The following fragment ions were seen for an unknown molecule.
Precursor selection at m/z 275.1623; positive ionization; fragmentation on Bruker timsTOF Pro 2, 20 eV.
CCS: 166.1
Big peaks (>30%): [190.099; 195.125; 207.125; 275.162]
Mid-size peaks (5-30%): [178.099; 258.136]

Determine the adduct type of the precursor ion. [M+H]+. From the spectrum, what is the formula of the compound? C13H18N6O. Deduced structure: c1(CN2CCCC(c3cc(C(N)=O)[nH]n3)C2)ncc[nH]1. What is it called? 3-{1-[(1H-imidazol-2-yl)methyl]piperidin-3-yl}-1H-pyrazole-5-carboxamide.
